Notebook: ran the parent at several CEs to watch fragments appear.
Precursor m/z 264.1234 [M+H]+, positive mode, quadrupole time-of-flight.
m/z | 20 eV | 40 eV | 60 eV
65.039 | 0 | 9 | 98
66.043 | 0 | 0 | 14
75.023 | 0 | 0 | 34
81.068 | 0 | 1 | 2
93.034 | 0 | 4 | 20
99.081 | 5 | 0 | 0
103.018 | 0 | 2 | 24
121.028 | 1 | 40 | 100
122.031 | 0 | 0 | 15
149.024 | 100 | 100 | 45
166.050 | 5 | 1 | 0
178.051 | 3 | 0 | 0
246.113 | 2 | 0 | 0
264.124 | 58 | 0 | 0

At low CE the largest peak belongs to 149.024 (C8H5O3+); by high CE, 121.028 (C7H5O2+) is largest.
{"fragments": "149.024 C8H5O3+; 121.028 C7H5O2+; 103.018 C7H3O+; 93.034 C6H5O+; 75.023 C6H3+; 65.039 C5H5+", "formula": "C14H17NO4", "smiles": "C(=O)(NCC1(C)CCOC1)c1ccc(C(=O)O)cc1"}
